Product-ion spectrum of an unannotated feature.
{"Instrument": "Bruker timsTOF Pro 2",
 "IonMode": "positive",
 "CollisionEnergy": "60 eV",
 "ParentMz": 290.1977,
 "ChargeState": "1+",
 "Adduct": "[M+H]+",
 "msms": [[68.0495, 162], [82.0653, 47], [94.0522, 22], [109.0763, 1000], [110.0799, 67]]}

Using [M+H]+, the arithmetic 290.1977 - 1.0073 gives 289.1904 Da for M.
There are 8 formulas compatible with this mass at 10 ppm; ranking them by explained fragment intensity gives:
C15H23N5O +0.6 ppm, 95%
C12H24FN5O2 -3.4 ppm, 95%
C13H28N3O2P -5.2 ppm, 95%
Result: C15H23N5O (+0.6 ppm, RDBE 7). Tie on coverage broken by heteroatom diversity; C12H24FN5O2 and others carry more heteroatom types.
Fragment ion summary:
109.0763 C6H9N2+, loss of C9H15N3O
82.0653 C5H8N+, loss of C10H16N4O
68.0495 C4H6N+, loss of C11H18N4O
Fragment-to-structure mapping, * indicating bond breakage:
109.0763 *Cc1cn(C)nc1C
Taken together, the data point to C1(C)C(c2nnc(C)o2)CCCN1Cc1cn(C)nc1C (C15H23N5O).
